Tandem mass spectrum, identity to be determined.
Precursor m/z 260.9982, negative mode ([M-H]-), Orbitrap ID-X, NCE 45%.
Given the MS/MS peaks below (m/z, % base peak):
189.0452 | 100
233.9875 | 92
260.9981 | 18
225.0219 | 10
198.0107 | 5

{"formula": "C13H8Cl2N2", "smiles": "N#CC(=Cc1ccc[nH]1)c1ccc(Cl)c(Cl)c1", "name": "ANI-7"}
